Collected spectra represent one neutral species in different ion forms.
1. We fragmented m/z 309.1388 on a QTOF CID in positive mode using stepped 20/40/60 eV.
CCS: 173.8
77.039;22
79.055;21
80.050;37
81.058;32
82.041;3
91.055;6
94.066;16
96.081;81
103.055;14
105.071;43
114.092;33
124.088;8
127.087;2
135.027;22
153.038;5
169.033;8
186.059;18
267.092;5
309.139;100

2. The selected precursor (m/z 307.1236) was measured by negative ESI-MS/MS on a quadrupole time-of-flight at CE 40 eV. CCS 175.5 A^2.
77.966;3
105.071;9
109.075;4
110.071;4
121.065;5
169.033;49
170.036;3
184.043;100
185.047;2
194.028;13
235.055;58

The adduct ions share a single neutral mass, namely 308.1315 from 309.1388 as [M+H]+; 308.1309 from 307.1236 as [M-H]-.
Question: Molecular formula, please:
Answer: C14H20N4O2S
Question: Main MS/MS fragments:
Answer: from the [M-H]- precursor, 184.043 C8H10NO2S-; 169.033 C8H9O2S-; 110.071 C5H8N3-; 109.075 C6H9N2-; 105.071 C8H9-
Question: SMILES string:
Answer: CCc1ccccc1S(=O)(=O)NCc1cn(C(C)C)nn1
